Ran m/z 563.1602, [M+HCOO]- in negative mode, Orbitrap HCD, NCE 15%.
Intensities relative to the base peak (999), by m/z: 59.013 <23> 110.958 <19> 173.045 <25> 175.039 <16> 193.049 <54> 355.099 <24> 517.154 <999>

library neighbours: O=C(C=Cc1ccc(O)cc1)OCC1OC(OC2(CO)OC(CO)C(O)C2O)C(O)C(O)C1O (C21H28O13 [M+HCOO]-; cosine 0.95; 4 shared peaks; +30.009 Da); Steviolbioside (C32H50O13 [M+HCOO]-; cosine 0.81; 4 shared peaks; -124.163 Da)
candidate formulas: C16H34ClF2N2O10P (+2.4 ppm), C18H26ClF2N10O2P (-2.8 ppm), C22H30O14 (-3.0 ppm), C23H19F5N8O (+3.5 ppm); 250 CHNOPSFCl formulas within 5 ppm
formula: C22H30O14
fragments: 517.154 C22H29O14-, 193.049 C10H9O4-
diagnostic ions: 59.013 = acetate or sugar cross-ring ion
rdbe: 8
class: Hydroxycinnamic acids and derivatives
smiles: COc1cc(C=CC(=O)OCC2OC(OC3(CO)OC(CO)C(O)C3O)C(O)C(O)C2O)ccc1O
name: Arillatose B
reported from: Beta vulgaris
